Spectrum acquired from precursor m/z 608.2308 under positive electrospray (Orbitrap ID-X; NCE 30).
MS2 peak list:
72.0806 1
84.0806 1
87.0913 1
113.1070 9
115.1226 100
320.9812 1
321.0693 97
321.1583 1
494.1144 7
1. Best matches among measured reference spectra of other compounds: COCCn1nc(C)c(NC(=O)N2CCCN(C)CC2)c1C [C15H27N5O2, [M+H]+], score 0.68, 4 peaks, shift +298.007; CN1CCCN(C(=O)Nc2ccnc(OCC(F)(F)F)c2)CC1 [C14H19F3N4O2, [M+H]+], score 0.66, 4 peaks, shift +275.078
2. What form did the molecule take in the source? [M+H]+
3. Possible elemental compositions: C32H32F3N5O2S (+1.1 ppm), C29H36F2N3O7P (-3.9 ppm), C21H37N9O8S2 (+4.7 ppm); 318 CHNOPSFCl formulas within 5 ppm
4. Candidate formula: C32H32F3N5O2S
5. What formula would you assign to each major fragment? 494.1144 C26H19F3N3O2S+; 321.0693 C18H13N2O2S+; 115.1226 C6H15N2+; 113.1070 C6H13N2+
6. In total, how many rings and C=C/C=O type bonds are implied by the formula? 18
7. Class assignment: Anilides
8. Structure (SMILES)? CCN1CCN(Cc2ccc(NC(=O)c3ccc(C)c(NC(=O)c4cncc(-c5cccs5)c4)c3)cc2C(F)(F)F)CC1
9. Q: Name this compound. ALW-II-41-27
